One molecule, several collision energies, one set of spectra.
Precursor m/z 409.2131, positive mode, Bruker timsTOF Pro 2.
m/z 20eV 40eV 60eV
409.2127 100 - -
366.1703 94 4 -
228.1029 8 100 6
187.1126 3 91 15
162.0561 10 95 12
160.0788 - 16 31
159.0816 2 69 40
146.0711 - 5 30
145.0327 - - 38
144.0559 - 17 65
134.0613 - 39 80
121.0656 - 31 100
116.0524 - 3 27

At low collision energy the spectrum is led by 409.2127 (C24H29N2O4+); at high energy, 121.0656 (C8H9O+) takes over.
{"adduct": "[M+H]+", "fragments": "366.1703 C22H24NO4+; 228.1029 C14H14NO2+; 187.1126 C13H15O+; 162.0561 C9H8NO2+; 159.0816 C11H11O+; 144.0559 C10H8O+; 134.0613 C8H8NO+; 121.0656 C8H9O+", "formula": "C24H28N2O4", "name": "N-{[4-(4-methoxyphenyl)oxan-4-yl]methyl}-2-methyl-1-oxo-1,2,3,4-tetrahydroisoquinoline-4-carboxamide", "smiles": "COc1ccc(C2(CNC(=O)C3CN(C)C(=O)c4ccccc43)CCOCC2)cc1"}
